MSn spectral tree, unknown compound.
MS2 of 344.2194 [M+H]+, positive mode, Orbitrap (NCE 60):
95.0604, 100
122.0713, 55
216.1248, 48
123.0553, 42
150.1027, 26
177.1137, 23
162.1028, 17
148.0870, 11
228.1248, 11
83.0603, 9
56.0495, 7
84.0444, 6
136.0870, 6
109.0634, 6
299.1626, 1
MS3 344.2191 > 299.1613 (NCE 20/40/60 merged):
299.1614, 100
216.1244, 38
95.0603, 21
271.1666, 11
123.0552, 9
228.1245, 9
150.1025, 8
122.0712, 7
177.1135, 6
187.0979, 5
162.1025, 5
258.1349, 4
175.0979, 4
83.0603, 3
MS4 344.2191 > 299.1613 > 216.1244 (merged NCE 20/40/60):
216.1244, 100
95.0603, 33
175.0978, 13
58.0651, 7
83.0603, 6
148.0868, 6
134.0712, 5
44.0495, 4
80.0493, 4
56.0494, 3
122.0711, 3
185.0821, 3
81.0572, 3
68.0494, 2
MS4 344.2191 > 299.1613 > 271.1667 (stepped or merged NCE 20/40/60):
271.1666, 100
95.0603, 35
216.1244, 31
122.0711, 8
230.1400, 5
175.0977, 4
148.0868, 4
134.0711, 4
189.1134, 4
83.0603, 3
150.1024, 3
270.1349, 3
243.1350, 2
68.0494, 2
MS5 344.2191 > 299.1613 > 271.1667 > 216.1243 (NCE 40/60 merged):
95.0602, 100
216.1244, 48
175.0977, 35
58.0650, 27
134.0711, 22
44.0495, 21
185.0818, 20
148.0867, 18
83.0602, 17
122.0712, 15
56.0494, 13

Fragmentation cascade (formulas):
C17H26N7O+ -(C2H7N)-> C15H19N6O+ -(C4H5NO)-> C11H14N5+
C17H26N7O+ -(C2H7N)-> C15H19N6O+ -(CO)-> C14H19N6+ -(C3H5N)-> C11H14N5+
Q: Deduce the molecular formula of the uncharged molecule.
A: C17H25N7O
Q: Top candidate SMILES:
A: CN(C)C(C(=O)N1CCCC(c2ccnc(N)n2)C1)c1cncn1C
